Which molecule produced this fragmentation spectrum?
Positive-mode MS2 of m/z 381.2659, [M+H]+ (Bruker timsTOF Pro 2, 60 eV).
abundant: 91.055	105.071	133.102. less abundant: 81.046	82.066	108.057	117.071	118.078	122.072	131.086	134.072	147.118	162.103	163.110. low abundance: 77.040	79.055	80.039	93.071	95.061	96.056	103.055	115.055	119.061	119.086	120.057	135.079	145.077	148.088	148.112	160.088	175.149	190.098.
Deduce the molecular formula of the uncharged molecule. C23H32N4O. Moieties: amide; aniline nitrogen; benzene ring; piperidine. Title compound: N-{2-methyl-1-[4-(propan-2-yl)phenyl]propyl}-1-(pyrazin-2-yl)piperidine-4-carboxamide. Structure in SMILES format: CC(C)c1ccc(C(NC(=O)C2CCN(c3cnccn3)CC2)C(C)C)cc1.
